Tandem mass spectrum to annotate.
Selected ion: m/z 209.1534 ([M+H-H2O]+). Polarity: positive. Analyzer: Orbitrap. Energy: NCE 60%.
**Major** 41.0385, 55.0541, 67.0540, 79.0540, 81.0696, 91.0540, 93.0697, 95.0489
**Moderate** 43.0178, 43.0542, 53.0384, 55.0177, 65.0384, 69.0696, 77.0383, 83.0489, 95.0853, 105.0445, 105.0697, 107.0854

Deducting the [M+H-H2O]+ adduct from the precursor gives 209.1534 + 17.0033 = 226.1567 Da.
Only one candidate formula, C13H22O3, falls inside +/-5 ppm (-0.9 ppm; RDBE 3).
Product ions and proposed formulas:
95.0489 C6H7O+, loss of C7H14O
93.0697 C7H9+, loss of C6H12O2
91.0540 C7H7+, loss of C6H14O2
81.0696 C6H9+, loss of C7H12O2
79.0540 C6H7+, loss of C7H14O2
67.0540 C5H7+, loss of C8H14O2
55.0541 C4H7+, loss of C9H14O2
Verdict: (2S)-2-(6-hydroxy-6-methyloctyl)-2H-furan-5-one, formula C13H22O3, SMILES CCC(C)(O)CCCCCC1C=CC(=O)O1.
Structural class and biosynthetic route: Polyketides; Miscellaneous polyketides
In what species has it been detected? Streptomyces koyangensis, Streptomyces albidoflavus
